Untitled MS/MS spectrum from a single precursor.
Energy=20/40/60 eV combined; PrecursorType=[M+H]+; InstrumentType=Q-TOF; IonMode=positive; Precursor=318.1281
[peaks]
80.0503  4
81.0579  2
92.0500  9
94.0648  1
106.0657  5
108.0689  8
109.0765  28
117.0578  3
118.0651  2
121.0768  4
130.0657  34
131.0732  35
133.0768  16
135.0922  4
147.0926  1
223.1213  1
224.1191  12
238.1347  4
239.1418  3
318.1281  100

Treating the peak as [M+H]+ leaves a neutral of 318.1281 - 1.0073 = 317.1208 Da.
49 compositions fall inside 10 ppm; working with C16H19N3O2S (+3.2 ppm; RDBE 9).
Reading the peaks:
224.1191 C14H14N3+, loss of C2H6O2S
133.0768 C8H9N2+, loss of C8H11NO2S
131.0732 C9H9N+, loss of C7H11N2O2S
130.0657 C9H8N+, loss of C7H12N2O2S
109.0765 C6H9N2+, loss of C10H11NO2S
Fragment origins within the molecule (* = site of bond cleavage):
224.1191 *c1ccnc(N2CCN(*)c3ccccc3C2)c1
109.0765 *N(*)c1cc(C)ccn1
Spectrum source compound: Cc1ccnc(N2CCN(S(C)(=O)=O)c3ccccc3C2)c1, C16H19N3O2S.
